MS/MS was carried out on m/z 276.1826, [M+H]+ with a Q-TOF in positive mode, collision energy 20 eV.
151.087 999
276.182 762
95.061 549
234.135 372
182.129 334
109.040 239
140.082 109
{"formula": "C14H21N5O", "smiles": "n1(C(C)C)ncc(C(=O)N(C)Cc2c[nH]nc2C)c1C"}
